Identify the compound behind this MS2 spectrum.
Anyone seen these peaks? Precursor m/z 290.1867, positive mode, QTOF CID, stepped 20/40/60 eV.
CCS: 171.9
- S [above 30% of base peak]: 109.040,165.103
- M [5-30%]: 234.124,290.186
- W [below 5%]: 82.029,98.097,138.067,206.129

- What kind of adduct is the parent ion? [M+H-NH3]+
- Based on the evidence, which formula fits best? C16H26N4O2
- What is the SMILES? Cc1c(C(=O)N(CC(N)=O)C2CCCC2)cnn1C(C)(C)C
